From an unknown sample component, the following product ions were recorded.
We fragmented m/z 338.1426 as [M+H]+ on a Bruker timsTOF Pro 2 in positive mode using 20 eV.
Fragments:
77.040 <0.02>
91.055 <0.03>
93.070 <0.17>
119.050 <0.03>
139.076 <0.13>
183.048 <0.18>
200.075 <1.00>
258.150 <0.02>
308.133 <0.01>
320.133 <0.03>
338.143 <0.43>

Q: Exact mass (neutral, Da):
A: 337.1348
Q: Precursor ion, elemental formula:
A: C17H24NO4S+
Q: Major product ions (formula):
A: 200.075 C9H14NO2S+; 183.048 C9H11O2S+; 139.076 C8H11O2+; 93.070 C7H9+; 91.055 C7H7+
Q: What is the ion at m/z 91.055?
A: C7H7+
Q: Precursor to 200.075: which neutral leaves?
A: C8H10O2
Q: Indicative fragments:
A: 91.055 = benzyl/tropylium
Q: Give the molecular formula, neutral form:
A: C17H23NO4S
Q: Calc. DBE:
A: 7
Q: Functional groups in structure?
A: amide; sulfone; benzene ring
Q: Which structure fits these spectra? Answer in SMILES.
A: O=C(NCc1ccccc1CS(C)(=O)=O)C1CC12CCOCC2
